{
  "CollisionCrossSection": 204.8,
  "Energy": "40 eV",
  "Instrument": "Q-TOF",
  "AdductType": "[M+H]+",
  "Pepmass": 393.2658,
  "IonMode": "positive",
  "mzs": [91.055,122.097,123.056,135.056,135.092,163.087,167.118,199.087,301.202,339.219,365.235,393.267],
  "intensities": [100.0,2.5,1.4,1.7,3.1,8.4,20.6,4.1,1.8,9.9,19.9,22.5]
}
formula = C24H32N4O
smiles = Cn1ncc(C2CCC2)c1C(=O)N1CCC2(CCN(Cc3ccccc3)CC2)C1
